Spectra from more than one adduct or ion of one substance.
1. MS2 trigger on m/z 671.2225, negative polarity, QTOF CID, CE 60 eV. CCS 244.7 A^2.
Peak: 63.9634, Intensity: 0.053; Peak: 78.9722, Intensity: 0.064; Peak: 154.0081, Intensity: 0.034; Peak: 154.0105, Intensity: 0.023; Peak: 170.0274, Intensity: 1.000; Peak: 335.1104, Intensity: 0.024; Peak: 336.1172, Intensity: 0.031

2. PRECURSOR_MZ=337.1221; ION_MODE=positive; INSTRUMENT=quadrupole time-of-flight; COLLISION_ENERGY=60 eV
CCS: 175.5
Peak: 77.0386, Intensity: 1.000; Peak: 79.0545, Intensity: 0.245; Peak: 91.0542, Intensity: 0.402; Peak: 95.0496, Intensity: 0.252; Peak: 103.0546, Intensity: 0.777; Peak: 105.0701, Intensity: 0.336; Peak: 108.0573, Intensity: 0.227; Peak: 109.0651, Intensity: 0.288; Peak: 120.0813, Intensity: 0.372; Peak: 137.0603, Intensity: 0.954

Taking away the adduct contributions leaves 336.1149 from 671.2225 as [2M-H]-; 336.1148 from 337.1221 as [M+H]+.
Formula: C16H20N2O4S
Fragments: from the [2M-H]- precursor, 170.0274 C7H8NO2S-; 78.9722 HNO2S-; 63.9634 O2S-
Smiles: Cc1oc(C)c(C(=O)NCCc2ccc(S(N)(=O)=O)cc2)c1C
